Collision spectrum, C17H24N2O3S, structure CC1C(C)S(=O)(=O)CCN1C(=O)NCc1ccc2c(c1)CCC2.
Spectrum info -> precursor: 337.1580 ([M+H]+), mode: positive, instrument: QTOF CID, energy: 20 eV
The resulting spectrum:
# Tall (>30%)
131.0862, 164.0745
# Medium (5-30%)
190.0539
# Short (<5%)
337.1586
